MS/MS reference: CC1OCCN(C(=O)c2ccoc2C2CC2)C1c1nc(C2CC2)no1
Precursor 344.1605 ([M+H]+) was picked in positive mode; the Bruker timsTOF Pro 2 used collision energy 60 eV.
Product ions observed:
135.0451   9 <C8H7O2+>
107.0500   83 <C7H7O+>
79.0556   57 <C6H7+>
77.0399   100 <C6H5+>
